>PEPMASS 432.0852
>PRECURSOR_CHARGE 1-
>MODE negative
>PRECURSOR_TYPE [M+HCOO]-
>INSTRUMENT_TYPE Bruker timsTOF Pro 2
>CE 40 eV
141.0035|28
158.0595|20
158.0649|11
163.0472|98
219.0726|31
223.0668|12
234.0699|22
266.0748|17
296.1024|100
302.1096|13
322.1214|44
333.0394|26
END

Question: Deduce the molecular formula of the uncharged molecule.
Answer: C16H16F3N3O3S
Question: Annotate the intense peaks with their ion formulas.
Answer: 302.1096 C16H14F2N3O-, 296.1024 C14H13F3N3O-, 163.0472 C6H6F3N2-
Question: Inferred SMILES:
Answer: Cc1nn(CC(F)(F)F)cc1C(=O)N1CCS(=O)(=O)c2ccccc2C1
